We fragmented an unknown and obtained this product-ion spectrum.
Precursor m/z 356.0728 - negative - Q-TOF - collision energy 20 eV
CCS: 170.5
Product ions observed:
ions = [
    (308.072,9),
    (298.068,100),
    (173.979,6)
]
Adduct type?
[M-H]-
Composition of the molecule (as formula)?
C14H16FN3O5S
Resolved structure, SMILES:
CCN(c1cnn(C)c1)S(=O)(=O)c1ccc(OCC(=O)O)c(F)c1
